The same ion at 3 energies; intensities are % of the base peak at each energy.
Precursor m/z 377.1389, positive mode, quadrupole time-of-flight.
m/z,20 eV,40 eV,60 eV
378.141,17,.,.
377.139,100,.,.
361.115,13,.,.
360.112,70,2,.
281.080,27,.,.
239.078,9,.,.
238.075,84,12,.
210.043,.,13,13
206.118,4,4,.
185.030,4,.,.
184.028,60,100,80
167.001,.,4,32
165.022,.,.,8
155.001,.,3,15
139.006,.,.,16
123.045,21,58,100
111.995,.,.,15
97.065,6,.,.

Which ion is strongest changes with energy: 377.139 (C18H22ClN4O3+) at the low end, 123.045 (C7H7O2+) at the high end.
{"adduct": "[M+H]+", "fragments": "360.112 C18H19ClN3O3+; 281.080 C12H14ClN4O2+; 238.075 C11H13ClN3O+; 210.043 C9H9ClN3O+; 184.028 C7H7ClN3O+; 167.001 C7H4ClN2O+; 155.001 C6H4ClN2O+; 139.006 C6H4ClN2+", "formula": "C18H21ClN4O3", "smiles": "Cc1cc(C)c(C(=O)NC2CCN(c3ncc(C(N)=O)cc3Cl)CC2)o1"}
